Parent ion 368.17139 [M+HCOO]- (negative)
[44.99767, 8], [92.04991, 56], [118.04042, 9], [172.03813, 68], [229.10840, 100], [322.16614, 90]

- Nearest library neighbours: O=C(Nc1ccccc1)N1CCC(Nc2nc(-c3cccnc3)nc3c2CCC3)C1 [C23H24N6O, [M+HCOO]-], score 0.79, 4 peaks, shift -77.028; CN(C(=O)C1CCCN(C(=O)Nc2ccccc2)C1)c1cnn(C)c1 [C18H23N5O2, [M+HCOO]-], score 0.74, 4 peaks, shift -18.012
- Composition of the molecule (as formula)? C18H21N5O
- Which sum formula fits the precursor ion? C19H22N5O3-
- Precursor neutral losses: CH2O2 (formic acid from the adduct) to 322.16614
- Translate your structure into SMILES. c1cccc2nnc(C(CC(C)C)NC(=O)Nc3ccccc3)n12
- Which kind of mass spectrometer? Orbitrap ID-X
- Collision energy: NCE 15/20/60 merged
